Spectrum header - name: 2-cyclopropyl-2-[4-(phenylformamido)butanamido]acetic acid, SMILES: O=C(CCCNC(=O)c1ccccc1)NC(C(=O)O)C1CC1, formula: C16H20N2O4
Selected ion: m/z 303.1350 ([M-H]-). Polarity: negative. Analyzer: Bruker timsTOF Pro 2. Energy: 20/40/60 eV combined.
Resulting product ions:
1) 303.136 100
2) 259.146 48
3) 188.071 8
4) 160.076 6
5) 120.046 35
6) 114.056 98
CCS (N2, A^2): 173.5
